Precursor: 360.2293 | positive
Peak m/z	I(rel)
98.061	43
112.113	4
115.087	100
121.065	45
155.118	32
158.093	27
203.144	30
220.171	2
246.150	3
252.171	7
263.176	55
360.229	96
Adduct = [M+H]+
Formula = C20H29N3O3
Fragments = 263.176 C15H23N2O2+, 121.065 C8H9O+, 115.087 C5H11N2O+
Smiles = COc1ccc(C2(CNC(=O)NC3CC(=O)N(C)C3)CCCCC2)cc1
Instrument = Bruker timsTOF Pro 2
Collision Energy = 20 eV
Ccs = 181.8
